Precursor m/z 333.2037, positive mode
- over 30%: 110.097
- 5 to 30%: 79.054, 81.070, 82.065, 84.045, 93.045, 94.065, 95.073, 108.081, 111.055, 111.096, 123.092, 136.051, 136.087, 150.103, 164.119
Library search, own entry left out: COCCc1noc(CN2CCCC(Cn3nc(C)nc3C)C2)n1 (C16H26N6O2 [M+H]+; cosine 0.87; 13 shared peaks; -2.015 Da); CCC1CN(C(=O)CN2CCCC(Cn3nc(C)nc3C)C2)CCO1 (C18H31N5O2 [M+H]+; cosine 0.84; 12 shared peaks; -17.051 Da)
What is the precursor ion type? [M+H]+
Which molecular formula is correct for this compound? C16H24N6O2
Substructure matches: amide, tertiary amine, piperidine
Give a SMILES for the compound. Cc1nc(C)n(CC2CCCN(CC(=O)Nc3cc(C)on3)C2)n1
Which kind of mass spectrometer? Bruker timsTOF Pro 2
Energy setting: 60 eV
Collision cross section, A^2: 180.1
